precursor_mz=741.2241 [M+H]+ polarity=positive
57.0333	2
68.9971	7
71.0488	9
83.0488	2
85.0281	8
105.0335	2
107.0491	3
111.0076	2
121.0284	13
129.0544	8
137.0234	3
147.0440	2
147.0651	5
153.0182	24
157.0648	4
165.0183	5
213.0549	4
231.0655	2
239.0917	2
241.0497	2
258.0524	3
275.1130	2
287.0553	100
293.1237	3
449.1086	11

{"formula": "C33H40O19", "rdbe": "14", "class": "Flavonoids / Flavonoid glycosides", "smiles": "CC1OC(OCC2OC(Oc3c(-c4ccc(O)cc4)oc4cc(O)cc(O)c4c3=O)C(OC3OC(C)C(O)C(O)C3O)C(O)C2O)C(O)C(O)C1O", "name": "Clitorin", "instrument": "Orbitrap ID-X, MSn scans merged into one pseudo-MS2", "collision_energy": "NCE 15/20/40/60 merged"}
